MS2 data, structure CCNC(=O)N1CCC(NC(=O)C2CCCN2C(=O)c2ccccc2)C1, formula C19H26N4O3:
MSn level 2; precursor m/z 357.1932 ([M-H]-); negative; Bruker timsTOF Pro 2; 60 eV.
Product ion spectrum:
{172.0403, 1.00},{146.0608, 0.90},{77.0404, 0.59},{144.0447, 0.54},{119.0502, 0.45},{180.0766, 0.38},{153.1029, 0.30},{111.0568, 0.19},{120.0444, 0.15},{172.0761, 0.14},{102.0356, 0.14},{105.0366, 0.10}
Collision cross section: 192.5
